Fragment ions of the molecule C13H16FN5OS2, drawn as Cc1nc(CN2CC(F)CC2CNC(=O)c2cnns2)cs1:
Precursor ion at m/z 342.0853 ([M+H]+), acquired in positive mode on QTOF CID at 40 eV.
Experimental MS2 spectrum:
   peak_mz    int (%) assignment
--------------------------------
  213.0864          5 C10H14FN2S+
  169.0776         11
  157.0780          5 C7H10FN2O+
  129.0829          3  C6H10FN2+
  112.0222        100
  102.0718          3    C5H9FN+
   70.9959         20
Collision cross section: 172.7
